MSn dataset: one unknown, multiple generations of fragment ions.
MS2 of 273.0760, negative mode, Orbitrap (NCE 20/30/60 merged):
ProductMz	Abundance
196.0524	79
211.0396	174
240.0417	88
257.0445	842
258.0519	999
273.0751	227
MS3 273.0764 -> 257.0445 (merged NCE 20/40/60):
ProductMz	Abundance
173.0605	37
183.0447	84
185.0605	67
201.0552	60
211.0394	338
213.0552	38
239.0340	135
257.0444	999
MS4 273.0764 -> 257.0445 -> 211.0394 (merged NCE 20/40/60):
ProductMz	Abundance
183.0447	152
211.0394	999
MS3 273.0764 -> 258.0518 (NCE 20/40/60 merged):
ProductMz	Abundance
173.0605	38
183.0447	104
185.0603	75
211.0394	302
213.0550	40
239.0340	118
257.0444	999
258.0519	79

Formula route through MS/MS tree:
C15H13O5- -(CH4)-> C14H9O5- -(CH2O2)-> C13H7O3-
C15H13O5- -(CH3)-> C14H10O5-
ADDUCT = [M-H]-
FORMULA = C15H14O5
CLASS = Stilbenes
SMILES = COc1c(O)cc(C=Cc2cc(O)cc(O)c2)cc1O
NAME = (E)-4-Methoxystilbene-3,3',5,5'-tetrol
REPORTED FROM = Yucca schidigera, Yucca periculosa
